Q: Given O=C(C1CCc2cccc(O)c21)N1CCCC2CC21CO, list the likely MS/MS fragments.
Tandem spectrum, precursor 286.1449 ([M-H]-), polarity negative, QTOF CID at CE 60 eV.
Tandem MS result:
               Peak m/z  Relative intensity [%]
-----------------------------------------------
                102.048                      15
                103.056                      24
                130.042                     100
                131.050                      71
                133.066                      18
                159.046                       4
